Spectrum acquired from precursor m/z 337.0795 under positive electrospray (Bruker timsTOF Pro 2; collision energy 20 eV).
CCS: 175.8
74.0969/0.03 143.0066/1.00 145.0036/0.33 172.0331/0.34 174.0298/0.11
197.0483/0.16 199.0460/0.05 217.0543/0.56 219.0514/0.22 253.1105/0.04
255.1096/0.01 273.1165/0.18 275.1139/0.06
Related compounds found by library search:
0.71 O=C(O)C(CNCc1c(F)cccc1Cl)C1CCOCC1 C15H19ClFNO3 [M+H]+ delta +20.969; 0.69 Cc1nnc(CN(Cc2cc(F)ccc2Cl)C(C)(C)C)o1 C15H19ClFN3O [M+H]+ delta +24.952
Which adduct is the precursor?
[M+H]+
Candidate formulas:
C10H19ClF2N2O4S (0.0 ppm), C14H13F5N2S (+0.8 ppm), C13H18ClFN2O3S (+3.4 ppm), C9H22FN2O4PS2 (-6.1 ppm); 110 CHNOPSFCl formulas within 10 ppm
Top-ranked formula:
C13H18ClFN2O3S
Structure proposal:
N(CC(=O)NC(C)(C)C)S(=O)(=O)Cc1ccc(F)c(Cl)c1
